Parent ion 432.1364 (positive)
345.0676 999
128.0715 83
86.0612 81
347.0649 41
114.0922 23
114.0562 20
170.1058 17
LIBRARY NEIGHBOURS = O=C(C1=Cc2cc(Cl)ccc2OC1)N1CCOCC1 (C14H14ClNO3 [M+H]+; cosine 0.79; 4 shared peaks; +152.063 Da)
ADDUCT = [M+H]+
CANDIDATE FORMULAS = C21H25ClF3NOS (-1.4 ppm), C18H26ClN3O5S (+2.2 ppm), C11H20ClF6N7O2 (+4.6 ppm), C15H25Cl2F6N3 (-8.9 ppm); 221 CHNOPSFCl formulas within 10 ppm
FORMULA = C18H26ClN3O5S
GROUPS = amide, tertiary amine, sulfonamide, benzene ring, morpholine, aryl chloride
SMILES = C1COCCN1CCN(C)C(=O)C1CN(S(=O)(=O)c2ccccc2Cl)CCO1
INSTRUMENT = Bruker timsTOF Pro 2
COLLISION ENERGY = 40 eV
CCS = 187.4
